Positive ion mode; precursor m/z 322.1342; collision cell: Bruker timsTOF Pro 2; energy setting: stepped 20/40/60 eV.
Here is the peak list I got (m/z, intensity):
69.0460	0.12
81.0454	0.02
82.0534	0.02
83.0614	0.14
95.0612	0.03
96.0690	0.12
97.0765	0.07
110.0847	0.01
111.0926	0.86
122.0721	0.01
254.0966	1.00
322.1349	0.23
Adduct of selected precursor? [M+H]+
Formula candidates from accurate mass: C14H19N5O2S (+3.0 ppm), C8H19ClF3N7O (-7.0 ppm), C16H20ClN3O2 (+7.8 ppm); 46 CHNOPSFCl formulas within 10 ppm
What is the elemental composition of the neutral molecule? C14H19N5O2S
Rings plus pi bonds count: 8
Annotated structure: C1CN(CC)C(c2ncc[nH]2)CN1S(=O)(=O)c1cccnc1
